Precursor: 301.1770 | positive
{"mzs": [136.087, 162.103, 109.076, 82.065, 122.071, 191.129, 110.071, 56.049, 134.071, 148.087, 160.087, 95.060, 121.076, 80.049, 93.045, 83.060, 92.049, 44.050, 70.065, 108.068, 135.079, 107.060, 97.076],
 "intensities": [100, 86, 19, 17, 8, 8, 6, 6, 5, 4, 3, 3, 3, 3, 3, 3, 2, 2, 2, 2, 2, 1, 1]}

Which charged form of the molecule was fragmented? [M+H]+. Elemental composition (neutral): C15H20N6O. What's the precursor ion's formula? C15H21N6O+. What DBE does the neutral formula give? 9. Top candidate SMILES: Cc1cc(N2CCN(Cc3nnc(C4CC4)o3)CC2)ncn1. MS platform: Orbitrap ID-X. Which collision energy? 60% (normalized).
